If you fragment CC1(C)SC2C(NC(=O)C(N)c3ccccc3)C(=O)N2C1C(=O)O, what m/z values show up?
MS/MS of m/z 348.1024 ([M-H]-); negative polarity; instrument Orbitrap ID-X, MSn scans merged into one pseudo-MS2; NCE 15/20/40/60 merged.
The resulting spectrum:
msms = {41.9983: (0.153, "CNO-"), 57.0455: (0.073, "C2H5N2-"), 71.9912: (0.071, "C2H2NS-"), 74.0067: (0.574, "C2H4NS-"), 173.0716: (0.064, "C10H9N2O-"), 207.0591: (1.000, "C10H11N2OS-"), 217.9799: 0.038, 302.0479: (0.316, "C15H12NO4S-")}
